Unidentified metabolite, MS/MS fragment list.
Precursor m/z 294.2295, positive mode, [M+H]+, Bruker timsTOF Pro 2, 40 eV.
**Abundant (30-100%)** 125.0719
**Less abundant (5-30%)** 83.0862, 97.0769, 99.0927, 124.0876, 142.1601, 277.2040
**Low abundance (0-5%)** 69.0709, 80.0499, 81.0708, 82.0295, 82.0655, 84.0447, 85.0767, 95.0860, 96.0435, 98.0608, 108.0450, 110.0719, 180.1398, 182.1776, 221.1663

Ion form [M+H]+; neutral M computed as 294.2295 - 1.0073 = 293.2222.
6 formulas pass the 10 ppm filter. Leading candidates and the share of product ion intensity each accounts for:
C12H28FN5O2 -1.6 ppm, 86%
C15H27N5O +2.3 ppm, 100%
C13H32N3O2P -3.4 ppm, 76%
Fragment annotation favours C15H27N5O, with a +2.3 ppm error and RDBE of 5.
Sub-formulas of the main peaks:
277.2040 C15H25N4O+, loss of ammonia (H3N)
142.1601 C9H20N+, loss of C6H8N4O
84.0447 C4H6NO+, loss of C11H22N4
83.0862 C6H11+, loss of C9H17N5O
82.0295 C4H4NO+, loss of C11H24N4
Portions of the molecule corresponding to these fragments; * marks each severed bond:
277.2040 *CCCn1cc(C(=O)NCCCC2CCCCC2)nn1
142.1601 *NCCCC1CCCCC1
84.0447 *CCCNC(*)=O
83.0862 *C1CCCCC1
Output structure NCCCn1cc(C(=O)NCCCC2CCCCC2)nn1, formula C15H27N5O.
